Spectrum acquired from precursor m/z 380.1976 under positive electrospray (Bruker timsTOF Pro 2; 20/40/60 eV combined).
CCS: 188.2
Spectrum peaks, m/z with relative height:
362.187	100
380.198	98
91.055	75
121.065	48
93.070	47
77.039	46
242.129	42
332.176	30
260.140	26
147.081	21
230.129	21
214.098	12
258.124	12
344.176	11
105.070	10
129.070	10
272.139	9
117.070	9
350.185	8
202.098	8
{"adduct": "[M+H]+", "precursor_ion": "C22H26N3O3+", "fragments": "362.187 C22H24N3O2+; 332.176 C21H22N3O+; 260.140 C14H18N3O2+; 242.129 C14H16N3O+; 121.065 C8H9O+; 93.070 C7H9+; 91.055 C7H7+; 77.039 C6H5+", "neutral_losses": "H2O (water) to 362.187", "diagnostic_ions": "91.055 = benzyl/tropylium; 77.039 = phenyl", "formula": "C22H25N3O3", "smiles": "CCn1c(C2OCCC2c2ccccc2)nn(Cc2ccc(CO)cc2)c1=O", "name": "4-ethyl-1-{[4-(hydroxymethyl)phenyl]methyl}-3-[(2S,3S)-3-phenyloxolan-2-yl]-4,5-dihydro-1H-1,2,4-triazol-5-one"}
